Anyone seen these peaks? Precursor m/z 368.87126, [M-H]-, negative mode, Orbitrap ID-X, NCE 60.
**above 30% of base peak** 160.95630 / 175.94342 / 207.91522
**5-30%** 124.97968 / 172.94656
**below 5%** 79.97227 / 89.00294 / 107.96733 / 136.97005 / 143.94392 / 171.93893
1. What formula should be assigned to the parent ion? C12H5Cl4O3S-
2. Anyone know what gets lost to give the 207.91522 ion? C6H3Cl2O
3. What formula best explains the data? C12H6Cl4O3S
4. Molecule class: Benzene and substituted derivatives / Phenyl sulfoxides
5. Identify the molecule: Bithionoloxide
6. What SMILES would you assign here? [O-][S+](c1cc(Cl)cc(Cl)c1O)c1cc(Cl)cc(Cl)c1O
